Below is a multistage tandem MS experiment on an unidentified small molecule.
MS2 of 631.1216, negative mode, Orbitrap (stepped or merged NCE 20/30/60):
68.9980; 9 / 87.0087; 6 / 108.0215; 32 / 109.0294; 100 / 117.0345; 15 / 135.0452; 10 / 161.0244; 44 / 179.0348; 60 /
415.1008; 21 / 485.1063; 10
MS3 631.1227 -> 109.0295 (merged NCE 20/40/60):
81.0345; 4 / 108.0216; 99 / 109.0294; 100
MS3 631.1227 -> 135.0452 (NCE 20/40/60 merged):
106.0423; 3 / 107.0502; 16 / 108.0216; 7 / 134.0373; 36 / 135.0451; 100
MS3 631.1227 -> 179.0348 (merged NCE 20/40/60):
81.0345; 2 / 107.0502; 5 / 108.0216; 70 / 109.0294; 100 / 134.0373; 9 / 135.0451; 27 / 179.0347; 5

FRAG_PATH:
C30H28ClO13- -(C24H23ClO11)-> C6H5O2-
C30H28ClO13- -(C22H21ClO11)-> C8H7O2-
C30H28ClO13- -(C21H21ClO9)-> C9H7O4-
ADDUCT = [M+Cl]-
FORMULA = C30H28O13
CLASS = Lipids and lipid-like molecules / Saccharolipids
SMILES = O=C1C=CC(O)(C=CC(=O)OCC2OC(Oc3ccc(O)cc3)C(O)C(OC(=O)C=CC3(O)C=CC(=O)C=C3)C2O)C=C1
